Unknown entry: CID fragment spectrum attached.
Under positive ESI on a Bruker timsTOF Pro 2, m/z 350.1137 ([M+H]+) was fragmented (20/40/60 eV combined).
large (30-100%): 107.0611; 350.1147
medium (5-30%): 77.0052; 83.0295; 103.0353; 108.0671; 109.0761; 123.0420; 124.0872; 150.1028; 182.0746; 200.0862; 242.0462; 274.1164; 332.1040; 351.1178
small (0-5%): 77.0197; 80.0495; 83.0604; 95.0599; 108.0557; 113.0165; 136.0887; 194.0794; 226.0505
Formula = C14H18F3N3O2S
Smiles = Cn1cc(C2CS(=O)CCN2C(=O)CC2(C(F)(F)F)CC2)cn1
